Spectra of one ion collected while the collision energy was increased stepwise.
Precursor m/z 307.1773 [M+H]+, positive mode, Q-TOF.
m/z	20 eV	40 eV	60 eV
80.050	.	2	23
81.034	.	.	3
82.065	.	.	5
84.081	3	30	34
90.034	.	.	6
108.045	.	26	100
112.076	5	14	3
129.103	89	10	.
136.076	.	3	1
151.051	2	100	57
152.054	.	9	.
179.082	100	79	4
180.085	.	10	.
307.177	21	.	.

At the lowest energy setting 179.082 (C9H11N2O2+) is the base peak; at the highest, 108.045 (C6H6NO+) is.
1. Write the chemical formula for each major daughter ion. 179.082 C9H11N2O2+, 151.051 C7H7N2O2+, 129.103 C6H13N2O+, 112.076 C6H10NO+, 108.045 C6H6NO+, 84.081 C5H10N+, 80.050 C5H6N+
2. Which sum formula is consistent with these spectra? C15H22N4O3
3. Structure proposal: CCOc1ccc(NC(=O)N2CCC(C)(C(N)=O)C2)nc1C
